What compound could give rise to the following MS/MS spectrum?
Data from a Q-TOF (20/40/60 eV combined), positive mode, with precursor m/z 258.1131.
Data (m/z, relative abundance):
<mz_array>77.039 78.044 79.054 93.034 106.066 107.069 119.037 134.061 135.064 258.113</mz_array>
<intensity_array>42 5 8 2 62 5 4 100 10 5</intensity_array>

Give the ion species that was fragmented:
[M+H]+
Deduce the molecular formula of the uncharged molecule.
C15H15NO3
Name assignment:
4-methoxyphenyl N-methyl-N-phenylcarbamate
Inferred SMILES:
COc1ccc(OC(=O)N(C)c2ccccc2)cc1
